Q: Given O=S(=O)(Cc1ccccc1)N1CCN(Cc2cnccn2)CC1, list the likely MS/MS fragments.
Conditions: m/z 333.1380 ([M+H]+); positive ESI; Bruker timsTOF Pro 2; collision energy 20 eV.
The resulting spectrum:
abundant (30-100%): [91.0554 [C7H7+], 269.1768, 333.1385 [C16H21N4O2S+]]
less abundant (5-30%): [177.1143 [C9H13N4+], 183.0930, 185.1085]
low abundance (0-5%): [84.0695 [C4H8N2+], 207.0708 [C9H11N4S+]]
Ion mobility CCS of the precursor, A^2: 178.3
